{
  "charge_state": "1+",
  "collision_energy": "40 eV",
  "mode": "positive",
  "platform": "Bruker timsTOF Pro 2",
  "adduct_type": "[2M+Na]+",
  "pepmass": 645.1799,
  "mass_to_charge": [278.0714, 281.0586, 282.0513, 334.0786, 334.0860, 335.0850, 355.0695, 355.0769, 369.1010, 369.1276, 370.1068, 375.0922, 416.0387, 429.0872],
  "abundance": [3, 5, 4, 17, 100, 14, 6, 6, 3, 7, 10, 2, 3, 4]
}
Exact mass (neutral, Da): 311.0940. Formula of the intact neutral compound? C13H17N3O4S.
